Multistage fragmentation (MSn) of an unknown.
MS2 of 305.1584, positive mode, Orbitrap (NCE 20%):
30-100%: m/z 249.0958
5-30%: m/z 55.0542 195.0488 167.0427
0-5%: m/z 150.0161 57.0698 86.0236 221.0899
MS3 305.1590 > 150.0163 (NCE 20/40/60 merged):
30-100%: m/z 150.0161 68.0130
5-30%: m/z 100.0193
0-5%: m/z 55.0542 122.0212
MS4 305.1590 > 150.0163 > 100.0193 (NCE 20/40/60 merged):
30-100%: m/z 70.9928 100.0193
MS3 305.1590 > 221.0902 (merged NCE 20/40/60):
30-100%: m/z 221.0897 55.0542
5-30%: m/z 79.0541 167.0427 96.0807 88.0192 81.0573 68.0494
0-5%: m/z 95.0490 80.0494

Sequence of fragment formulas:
C13H20F3N4O+ -(C8H17N3)-> C5H3F3NO+ -(CF2)-> C4H3FNO+
Precursor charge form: [M+H]+
What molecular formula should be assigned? C13H19F3N4O
Inferred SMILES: CC(C)(C)n1cc(C(=O)N(CC(F)(F)F)C2CCC2)nn1
